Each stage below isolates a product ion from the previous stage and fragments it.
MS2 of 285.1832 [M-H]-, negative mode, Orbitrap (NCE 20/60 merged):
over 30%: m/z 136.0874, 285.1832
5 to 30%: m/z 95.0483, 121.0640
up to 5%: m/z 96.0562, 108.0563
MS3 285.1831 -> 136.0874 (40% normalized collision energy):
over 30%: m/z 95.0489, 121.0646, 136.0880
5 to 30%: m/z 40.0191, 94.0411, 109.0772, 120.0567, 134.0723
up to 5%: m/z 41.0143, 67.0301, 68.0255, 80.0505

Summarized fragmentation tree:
C15H21N6- -(C8H11N3)-> C7H10N3-
formula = C15H22N6
smiles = Cc1nc(C2CCCN(c3cc(C(C)C)ncn3)C2)n[nH]1
